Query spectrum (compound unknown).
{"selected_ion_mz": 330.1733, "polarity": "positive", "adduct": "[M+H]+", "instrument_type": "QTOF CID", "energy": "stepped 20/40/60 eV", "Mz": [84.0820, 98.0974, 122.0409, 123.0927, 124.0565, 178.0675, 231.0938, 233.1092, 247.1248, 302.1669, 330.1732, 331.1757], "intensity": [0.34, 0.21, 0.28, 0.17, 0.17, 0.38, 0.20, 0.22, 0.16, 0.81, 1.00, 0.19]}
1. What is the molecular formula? C17H20FN5O
2. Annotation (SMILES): O=C1C(n2cc(CN3CCCC3)nn2)CCN1c1ccccc1F
